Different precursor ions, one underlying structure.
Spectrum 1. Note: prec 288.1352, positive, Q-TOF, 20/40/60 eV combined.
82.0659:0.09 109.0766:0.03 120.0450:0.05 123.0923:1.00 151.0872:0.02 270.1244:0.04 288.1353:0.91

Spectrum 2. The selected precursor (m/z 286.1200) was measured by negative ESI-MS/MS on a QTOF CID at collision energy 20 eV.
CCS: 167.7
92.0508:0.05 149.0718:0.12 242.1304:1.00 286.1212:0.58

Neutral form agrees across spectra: 287.1279 from 288.1352 as [M+H]+; 287.1273 from 286.1200 as [M-H]-.
- Which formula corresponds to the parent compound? C15H17N3O3
- For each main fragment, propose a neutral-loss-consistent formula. from the [M-H]- precursor, 242.1304 C14H16N3O-; 149.0718 C8H9N2O-; 92.0508 C6H6N-
- Compound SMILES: Cc1nn(C)c(C)c1CC(=O)Nc1ccc(C(=O)O)cc1
